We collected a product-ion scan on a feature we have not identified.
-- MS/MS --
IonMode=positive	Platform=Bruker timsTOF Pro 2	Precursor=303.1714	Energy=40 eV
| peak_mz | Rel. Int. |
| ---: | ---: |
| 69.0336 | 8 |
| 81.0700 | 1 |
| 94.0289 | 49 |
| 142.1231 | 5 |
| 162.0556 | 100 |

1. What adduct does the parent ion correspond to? [M+H]+
2. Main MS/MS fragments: 162.0556 C9H8NO2+; 142.1231 C8H16NO+; 94.0289 C5H4NO+; 69.0336 C4H5O+
3. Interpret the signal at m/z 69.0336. C4H5O+
4. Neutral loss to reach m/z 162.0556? C8H15NO
5. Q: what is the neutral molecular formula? C17H22N2O3
6. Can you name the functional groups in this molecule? tertiary amine; morpholine; furan
7. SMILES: Cc1oc(-c2ccco2)nc1CN1CCOC2(CCCC2)C1
8. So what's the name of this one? 9-{[2-(furan-2-yl)-5-methyl-1,3-oxazol-4-yl]methyl}-6-oxa-9-azaspiro[4.5]decane
